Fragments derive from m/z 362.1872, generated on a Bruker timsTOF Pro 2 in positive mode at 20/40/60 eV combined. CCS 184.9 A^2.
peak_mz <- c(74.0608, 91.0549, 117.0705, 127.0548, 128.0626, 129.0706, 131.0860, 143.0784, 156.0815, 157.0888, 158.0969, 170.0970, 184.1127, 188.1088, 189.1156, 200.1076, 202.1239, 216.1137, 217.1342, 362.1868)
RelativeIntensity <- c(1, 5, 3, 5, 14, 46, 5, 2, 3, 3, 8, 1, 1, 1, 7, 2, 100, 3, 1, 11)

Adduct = [M+H]+
Candidate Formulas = C19H24FN3O3 (-0.7 ppm), C20H28NO3P (-2.1 ppm), C15H28N3O5P (+9.0 ppm); 57 CHNOPSFCl formulas within 10 ppm
Formula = C19H24FN3O3
Precursor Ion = C19H25FN3O3+
Smiles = CCN1CCOCC1C(=O)N1CCC(c2noc3cc(F)ccc23)CC1
